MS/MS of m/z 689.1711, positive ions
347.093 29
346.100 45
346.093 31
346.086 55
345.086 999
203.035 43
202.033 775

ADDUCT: [2M+H]+
NEUTRAL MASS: 344.0806
FORMULA: C15H15F3N2O2S
PRECURSOR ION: C30H31F6N4O4S2+
SMILES: Cc1nc(-c2cccc(C(=O)NCCC(O)C(F)(F)F)c2)cs1
INSTRUMENT: Bruker timsTOF Pro 2
COLLISION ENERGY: 40 eV
CCS: 241.7
